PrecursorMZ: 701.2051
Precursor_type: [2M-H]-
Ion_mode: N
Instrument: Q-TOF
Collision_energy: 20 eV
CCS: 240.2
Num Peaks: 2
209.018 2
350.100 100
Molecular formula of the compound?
C13H19F2N3O4S
